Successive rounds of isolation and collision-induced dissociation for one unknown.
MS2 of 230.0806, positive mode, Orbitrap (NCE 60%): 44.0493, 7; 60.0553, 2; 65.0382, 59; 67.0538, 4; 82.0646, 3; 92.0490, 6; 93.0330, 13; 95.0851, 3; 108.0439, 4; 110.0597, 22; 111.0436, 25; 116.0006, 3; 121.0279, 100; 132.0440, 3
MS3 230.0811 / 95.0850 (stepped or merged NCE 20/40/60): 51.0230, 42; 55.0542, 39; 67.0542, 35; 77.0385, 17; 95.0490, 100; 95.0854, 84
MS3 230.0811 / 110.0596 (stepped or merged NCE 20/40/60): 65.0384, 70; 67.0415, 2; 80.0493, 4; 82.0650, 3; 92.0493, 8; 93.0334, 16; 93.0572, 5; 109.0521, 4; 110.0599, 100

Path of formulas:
C13H12NO3+, minus C7H4O2 gives C6H8NO+
{"adduct": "[M+H]+", "formula": "C13H11NO3", "smiles": "c1cc(NC(=O)c2ccccc2O)ccc1O", "name": "osalmid"}
